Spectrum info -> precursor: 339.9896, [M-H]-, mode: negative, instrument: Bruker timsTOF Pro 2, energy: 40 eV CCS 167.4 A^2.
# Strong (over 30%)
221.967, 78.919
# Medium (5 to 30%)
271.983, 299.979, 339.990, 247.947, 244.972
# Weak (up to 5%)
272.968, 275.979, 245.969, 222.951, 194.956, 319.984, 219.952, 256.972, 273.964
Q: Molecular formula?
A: C13H10BrF2N3O
Q: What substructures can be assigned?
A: amide, pyridine, aryl bromide
Q: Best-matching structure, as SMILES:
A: O=C(Nc1ccc2cc(Br)cnc2n1)C1CC1C(F)F
Q: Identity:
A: (1S,2S)-N-(6-bromo-1,8-naphthyridin-2-yl)-2-(difluoromethyl)cyclopropane-1-carboxamide
